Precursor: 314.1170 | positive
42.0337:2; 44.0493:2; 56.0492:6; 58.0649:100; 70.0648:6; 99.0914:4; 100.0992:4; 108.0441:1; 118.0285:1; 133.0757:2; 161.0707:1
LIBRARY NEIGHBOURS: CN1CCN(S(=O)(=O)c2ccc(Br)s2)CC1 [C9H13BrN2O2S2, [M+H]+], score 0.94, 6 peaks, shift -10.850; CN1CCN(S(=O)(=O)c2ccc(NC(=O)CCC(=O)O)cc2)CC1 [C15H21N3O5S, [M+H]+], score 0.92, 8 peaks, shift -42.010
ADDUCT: [M+H]+
FORMULA: C13H19N3O4S
FRAGMENTS: 100.0992 C5H12N2+, 99.0914 C5H11N2+, 70.0648 C4H8N+, 58.0649 C3H8N+, 56.0492 C3H6N+
SMILES: COC(=O)c1ccc(S(=O)(=O)N2CCN(C)CC2)nc1C
INSTRUMENT: Orbitrap ID-X
COLLISION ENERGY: NCE 60
